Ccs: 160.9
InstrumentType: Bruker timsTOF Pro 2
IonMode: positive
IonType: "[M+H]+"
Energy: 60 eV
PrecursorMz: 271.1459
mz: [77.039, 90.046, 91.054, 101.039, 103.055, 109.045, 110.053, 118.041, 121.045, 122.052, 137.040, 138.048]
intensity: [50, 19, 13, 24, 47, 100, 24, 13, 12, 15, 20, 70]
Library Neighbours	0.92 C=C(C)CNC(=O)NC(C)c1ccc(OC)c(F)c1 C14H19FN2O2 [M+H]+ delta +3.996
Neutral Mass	270.1380
Formula	C13H19FN2O3
Rdbe	5
Groups	alcohol, methoxy, urea, benzene ring, aryl fluoride
Smiles	COc1ccc(C(C)NC(=O)NCC(C)O)cc1F
